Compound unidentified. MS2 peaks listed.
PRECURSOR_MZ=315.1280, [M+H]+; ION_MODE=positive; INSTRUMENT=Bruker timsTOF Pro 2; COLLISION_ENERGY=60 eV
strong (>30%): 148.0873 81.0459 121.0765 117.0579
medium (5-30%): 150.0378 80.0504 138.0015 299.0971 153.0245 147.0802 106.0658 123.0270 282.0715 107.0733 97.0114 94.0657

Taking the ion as [M+H]+, the neutral mass is 315.1280 - 1.0073 = 314.1207 Da.
10 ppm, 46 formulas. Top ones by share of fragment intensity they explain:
C13H19FN4O2S -1.8 ppm, 100%
C16H18N4OS +1.9 ppm, 100%
C13H16F2N4O3 +5.3 ppm, 92%
C9H15FN10S +6.8 ppm, 96%
C13H22N4OS2 -8.8 ppm, 94%
Rather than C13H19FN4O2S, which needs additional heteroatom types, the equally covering C16H18N4OS is selected (+1.9 ppm, RDBE 10).
Sub-formulas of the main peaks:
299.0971 C15H15N4OS+, loss of CH4
282.0715 C15H12N3OS+, loss of CH7N
121.0765 C7H9N2+, loss of C9H10N2OS
106.0658 C7H8N+, loss of C9H11N3OS
The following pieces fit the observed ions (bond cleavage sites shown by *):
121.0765 *Cc1nc(C)cc(C)n1
Everything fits Cc1cc(C)nc(Cc2nc3scc(C(C)C)c3c(=O)[nH]2)n1, a C16H18N4OS molecule.
